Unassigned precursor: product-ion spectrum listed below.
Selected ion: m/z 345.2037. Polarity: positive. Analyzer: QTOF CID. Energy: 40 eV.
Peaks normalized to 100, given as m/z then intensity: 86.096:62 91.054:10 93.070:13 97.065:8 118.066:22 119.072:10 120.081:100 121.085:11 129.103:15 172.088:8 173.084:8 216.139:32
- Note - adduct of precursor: [M+H]+
- Deduce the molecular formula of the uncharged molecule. C17H24N6O2
- SMILES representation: CC(C)CC(NC(N)=O)C(=O)NCc1ccc(Cn2cncn2)cc1
